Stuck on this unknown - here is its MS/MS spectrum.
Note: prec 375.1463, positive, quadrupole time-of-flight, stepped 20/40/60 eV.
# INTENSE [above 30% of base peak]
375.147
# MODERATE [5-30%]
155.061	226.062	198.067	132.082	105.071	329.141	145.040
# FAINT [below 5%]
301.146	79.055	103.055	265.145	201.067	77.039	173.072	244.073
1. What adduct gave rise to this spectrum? [M+H]+
2. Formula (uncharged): C21H18N4O3
3. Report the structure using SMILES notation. CCc1ccc(-c2nn3c(CCC(=O)O)nc4ccccc4c3nc2=O)cc1
